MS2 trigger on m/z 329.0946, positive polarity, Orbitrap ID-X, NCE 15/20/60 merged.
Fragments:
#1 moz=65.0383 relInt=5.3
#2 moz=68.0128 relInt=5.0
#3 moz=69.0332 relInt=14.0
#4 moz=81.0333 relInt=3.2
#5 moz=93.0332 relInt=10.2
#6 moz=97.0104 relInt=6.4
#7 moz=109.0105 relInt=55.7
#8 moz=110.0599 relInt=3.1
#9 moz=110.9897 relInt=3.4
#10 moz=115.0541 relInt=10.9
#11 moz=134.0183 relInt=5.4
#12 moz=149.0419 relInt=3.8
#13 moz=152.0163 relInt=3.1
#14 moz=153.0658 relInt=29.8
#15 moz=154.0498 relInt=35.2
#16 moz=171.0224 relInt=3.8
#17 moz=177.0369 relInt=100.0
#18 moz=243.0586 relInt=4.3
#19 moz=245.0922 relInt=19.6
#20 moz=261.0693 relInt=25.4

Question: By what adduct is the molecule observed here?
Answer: [M+H]+
Question: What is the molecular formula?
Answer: C17H16N2O3S
Question: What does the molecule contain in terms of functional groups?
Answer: amide; furan; thiophene
Question: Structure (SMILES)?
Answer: c1ccc(C(CNC(=O)c2cc(C3CC3)on2)c2cccs2)o1
Question: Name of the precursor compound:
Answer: 5-cyclopropyl-N-[2-(furan-2-yl)-2-(thiophen-2-yl)ethyl]-1,2-oxazole-3-carboxamide
